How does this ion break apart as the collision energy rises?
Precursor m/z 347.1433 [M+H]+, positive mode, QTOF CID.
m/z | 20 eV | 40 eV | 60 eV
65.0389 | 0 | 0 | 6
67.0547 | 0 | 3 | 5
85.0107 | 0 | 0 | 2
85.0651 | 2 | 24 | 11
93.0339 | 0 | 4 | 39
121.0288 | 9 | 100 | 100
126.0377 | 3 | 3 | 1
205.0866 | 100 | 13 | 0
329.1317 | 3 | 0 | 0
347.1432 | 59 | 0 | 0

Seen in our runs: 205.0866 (C12H13O3+) tops the low-energy scan, 121.0288 (C7H5O2+) tops the high-energy scan.
1. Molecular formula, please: C18H22N2O3S
2. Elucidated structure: Cc1nc(CCNC(=O)c2ccc(OCC3CCCO3)cc2)cs1
3. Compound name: N-[2-(2-methyl-1,3-thiazol-4-yl)ethyl]-4-[(oxolan-2-yl)methoxy]benzamide
